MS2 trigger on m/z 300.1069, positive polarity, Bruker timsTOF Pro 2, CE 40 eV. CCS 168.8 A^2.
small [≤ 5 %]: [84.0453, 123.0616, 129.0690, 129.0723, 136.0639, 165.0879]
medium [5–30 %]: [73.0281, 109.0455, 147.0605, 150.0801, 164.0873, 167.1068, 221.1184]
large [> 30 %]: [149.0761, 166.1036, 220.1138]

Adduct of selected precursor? [M+H]+. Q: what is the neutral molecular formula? C14H18FNO3S. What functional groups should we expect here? amide, benzene ring, pyrrolidine, aryl fluoride. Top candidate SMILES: CS(=O)(=O)CCC(=O)N1CCC(c2cccc(F)c2)C1.
